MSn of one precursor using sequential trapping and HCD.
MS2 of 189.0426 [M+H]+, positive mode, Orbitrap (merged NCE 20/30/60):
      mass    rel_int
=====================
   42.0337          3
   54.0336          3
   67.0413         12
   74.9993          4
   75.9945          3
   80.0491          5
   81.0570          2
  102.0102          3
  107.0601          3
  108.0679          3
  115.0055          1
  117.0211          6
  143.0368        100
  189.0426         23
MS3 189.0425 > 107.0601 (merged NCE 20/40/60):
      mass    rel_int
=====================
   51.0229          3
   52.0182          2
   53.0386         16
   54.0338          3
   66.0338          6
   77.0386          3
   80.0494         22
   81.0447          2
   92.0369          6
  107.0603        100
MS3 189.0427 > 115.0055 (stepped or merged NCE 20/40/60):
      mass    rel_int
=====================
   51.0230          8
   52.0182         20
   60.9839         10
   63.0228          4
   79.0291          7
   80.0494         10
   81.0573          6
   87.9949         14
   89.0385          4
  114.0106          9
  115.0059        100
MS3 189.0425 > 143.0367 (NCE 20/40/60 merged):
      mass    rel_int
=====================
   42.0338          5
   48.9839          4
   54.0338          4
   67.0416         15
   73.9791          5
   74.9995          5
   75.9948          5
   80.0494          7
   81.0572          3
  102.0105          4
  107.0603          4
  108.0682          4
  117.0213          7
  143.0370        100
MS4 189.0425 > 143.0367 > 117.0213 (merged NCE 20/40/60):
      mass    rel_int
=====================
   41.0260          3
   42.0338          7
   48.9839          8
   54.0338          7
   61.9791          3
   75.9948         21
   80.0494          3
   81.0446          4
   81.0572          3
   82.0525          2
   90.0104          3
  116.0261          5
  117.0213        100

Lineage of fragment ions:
C7H10ClN2O2+ -(CH3ClO2)-> C6H7N2+
C7H10ClN2O2+ -(C3H6O2)-> C4H4ClN2+
C7H10ClN2O2+ -(CH2O2)-> C6H8ClN2+ -(C2H2)-> C4H6ClN2+
Formula	C7H9ClN2O2
Smiles	n1(C(C)C(=O)O)ncc(Cl)c1C
